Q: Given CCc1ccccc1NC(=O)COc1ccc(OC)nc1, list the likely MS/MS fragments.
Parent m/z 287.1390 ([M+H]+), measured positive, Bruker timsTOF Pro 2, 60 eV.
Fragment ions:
strong (>30%): 83.036 [C4H5NO+] 94.029 [C5H4NO+] 111.032 [C5H5NO2+] 119.073 [C8H9N+] 126.055 [C6H8NO2+]
medium (5-30%): 76.018 [C5H2N+] 77.038 [C6H5+] 79.054 [C6H7+] 82.029 [C4H4NO+] 91.055 [C7H7+] 104.050 [C7H6N+] 105.057 106.065 [C7H8N+] 110.024 [C5H4NO2+] 118.066 [C8H8N+]
weak (<5%): 103.054 [C8H7+]
CCS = 171.9
